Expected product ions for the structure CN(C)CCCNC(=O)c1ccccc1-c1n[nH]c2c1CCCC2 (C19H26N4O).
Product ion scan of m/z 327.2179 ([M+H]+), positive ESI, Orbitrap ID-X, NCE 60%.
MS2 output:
mz        RA        label
=============================
225.102   100       C14H13N2O+
224.118   11        C14H14N3+
207.091   45        C14H11N2+
197.071   3         C12H9N2O+
192.068   3         C13H8N2+
183.055   10        C11H7N2O+
86.096    20        C5H12N+
58.065    12        C3H8N+
